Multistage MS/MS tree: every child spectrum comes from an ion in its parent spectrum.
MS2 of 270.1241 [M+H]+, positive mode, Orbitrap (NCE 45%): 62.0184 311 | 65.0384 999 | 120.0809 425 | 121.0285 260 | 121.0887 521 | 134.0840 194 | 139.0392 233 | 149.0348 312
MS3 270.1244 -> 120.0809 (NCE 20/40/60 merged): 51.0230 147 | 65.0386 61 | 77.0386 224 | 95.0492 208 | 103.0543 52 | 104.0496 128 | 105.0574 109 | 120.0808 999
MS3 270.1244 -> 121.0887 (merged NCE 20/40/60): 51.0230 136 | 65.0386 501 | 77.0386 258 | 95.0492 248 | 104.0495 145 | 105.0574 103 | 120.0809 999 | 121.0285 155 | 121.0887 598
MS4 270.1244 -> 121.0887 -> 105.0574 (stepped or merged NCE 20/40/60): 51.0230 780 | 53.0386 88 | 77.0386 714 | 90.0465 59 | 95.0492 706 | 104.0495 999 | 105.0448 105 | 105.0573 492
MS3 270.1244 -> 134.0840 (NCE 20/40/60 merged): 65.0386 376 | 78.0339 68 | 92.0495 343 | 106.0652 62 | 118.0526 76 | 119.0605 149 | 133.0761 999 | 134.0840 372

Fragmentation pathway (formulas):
C15H16N3O2+ -(C7H6N2O2)-> C8H10N+
C15H16N3O2+ -(C7H5N2O2)-> C8H11N+ -(CH4)-> C7H7N+
MolecularFormula:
C15H15N3O2
Class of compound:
Organoheterocyclic compounds / Azobenzenes
SMILES:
CN(C)c1ccc(N=Nc2ccc(C(=O)O)cc2)cc1
